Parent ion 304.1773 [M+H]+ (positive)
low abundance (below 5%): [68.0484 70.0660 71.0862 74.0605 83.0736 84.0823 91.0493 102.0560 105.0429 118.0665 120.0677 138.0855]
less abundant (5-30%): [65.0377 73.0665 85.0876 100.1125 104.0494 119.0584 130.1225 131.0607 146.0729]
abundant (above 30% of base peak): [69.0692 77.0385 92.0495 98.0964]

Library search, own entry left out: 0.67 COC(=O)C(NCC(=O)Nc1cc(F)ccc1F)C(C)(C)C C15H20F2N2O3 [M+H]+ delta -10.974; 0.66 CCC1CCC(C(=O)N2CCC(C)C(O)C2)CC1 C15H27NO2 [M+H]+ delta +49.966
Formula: C15H21N5O2
Note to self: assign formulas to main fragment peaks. 100.1125 C6H14N+; 98.0964 C6H12N+; 92.0495 C6H6N+; 77.0385 C6H5+; 69.0692 C5H9+
Name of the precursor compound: methyl 3,3-dimethyl-2-{[(1-phenyl-1H-1,2,3,4-tetrazol-5-yl)methyl]amino}butanoate
Annotation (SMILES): COC(=O)C(NCc1nnnn1-c1ccccc1)C(C)(C)C
Which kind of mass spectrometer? Bruker timsTOF Pro 2
Which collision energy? 60 eV
CCS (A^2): 173.7
